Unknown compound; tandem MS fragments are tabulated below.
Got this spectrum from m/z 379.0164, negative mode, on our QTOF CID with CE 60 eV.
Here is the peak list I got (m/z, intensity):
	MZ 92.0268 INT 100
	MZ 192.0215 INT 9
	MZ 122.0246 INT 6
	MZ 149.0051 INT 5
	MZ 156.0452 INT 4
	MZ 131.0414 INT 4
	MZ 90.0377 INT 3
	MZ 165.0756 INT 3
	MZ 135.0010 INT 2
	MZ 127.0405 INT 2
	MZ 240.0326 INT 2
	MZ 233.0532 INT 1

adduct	[M-H]-
precursor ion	C16H12ClN2O5S-
formula	C16H13ClN2O5S
groups	amide; nitro; benzene ring; aryl chloride
smiles	CN(C(=O)c1cccc([N+](=O)[O-])c1)C1CS(=O)(=O)c2ccc(Cl)cc21
